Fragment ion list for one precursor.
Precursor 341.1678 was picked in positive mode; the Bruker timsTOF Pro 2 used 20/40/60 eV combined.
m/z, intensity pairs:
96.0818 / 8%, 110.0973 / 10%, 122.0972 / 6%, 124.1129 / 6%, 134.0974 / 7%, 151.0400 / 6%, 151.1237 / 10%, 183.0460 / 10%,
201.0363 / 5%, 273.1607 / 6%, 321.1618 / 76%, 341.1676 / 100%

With [M+H]+ as the ion type, we get M = 341.1678 - 1.0073 = 340.1605.
Note: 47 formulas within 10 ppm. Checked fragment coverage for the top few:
C17H22F2N2O3 +2.0 ppm, 100%
C15H24F4N2S +2.6 ppm, 100%
C13H21FN8S +3.3 ppm, 96%
C11H23F2N6O2P +5.0 ppm, 100%
Tie-break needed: C17H22F2N2O3 = C15H24F4N2S on fragment coverage. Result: C17H22F2N2O3 (+2.0 ppm, RDBE 7).
Fragment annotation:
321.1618 C17H22FN2O3+, loss of hydrogen fluoride (FH)
201.0363 C9H7F2O3+, loss of C8H16N2
183.0460 C9H8FO3+, loss of C8H15FN2
151.0400 C8H7O3+, loss of C9H16F2N2
124.1129 C8H14N+, loss of C9H9F2NO3
110.0973 C7H12N+, loss of C10H11F2NO3
96.0818 C6H10N+, loss of C11H13F2NO3
The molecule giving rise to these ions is COc1ccc(C(=O)N2CCC3(CCCNC3)C2)c(OC(F)F)c1 (C17H22F2N2O3).
